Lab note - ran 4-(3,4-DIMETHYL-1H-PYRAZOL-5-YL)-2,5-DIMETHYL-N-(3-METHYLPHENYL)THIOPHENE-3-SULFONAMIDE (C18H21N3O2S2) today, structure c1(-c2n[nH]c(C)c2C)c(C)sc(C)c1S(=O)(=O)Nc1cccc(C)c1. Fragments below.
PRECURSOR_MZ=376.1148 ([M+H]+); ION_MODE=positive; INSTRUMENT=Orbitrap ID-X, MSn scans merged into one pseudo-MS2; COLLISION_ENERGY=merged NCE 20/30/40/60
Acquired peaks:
MAJOR at m/z 269.0413 239.0307 221.0202.
MODERATE at m/z 205.0794 190.0558 189.0480 178.0559 106.0650.
